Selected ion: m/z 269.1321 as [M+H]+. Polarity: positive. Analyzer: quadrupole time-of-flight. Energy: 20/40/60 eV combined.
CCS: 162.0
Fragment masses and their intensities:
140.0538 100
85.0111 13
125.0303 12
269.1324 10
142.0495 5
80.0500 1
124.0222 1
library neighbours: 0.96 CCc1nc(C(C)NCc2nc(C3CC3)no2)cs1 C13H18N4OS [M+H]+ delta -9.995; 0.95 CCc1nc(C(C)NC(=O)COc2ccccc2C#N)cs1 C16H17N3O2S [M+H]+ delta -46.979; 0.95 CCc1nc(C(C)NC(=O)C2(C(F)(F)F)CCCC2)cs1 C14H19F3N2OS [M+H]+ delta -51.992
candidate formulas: C13H17F5 (-0.8 ppm), C13H20N2O2S (+1.0 ppm), C13H17FN2O3 (+9.3 ppm), C15H18F2O2 (-9.9 ppm), C10H22Cl2N4 (+10.0 ppm); 20 CHNOPSFCl formulas within 10 ppm
formula: C13H20N2O2S
fragments: 140.0538 C7H10NS+; 125.0303 C6H7NS+
groups: amide, alcohol, thiazole
smiles: CCc1nc(C(C)NC(=O)C2(O)CCCC2)cs1
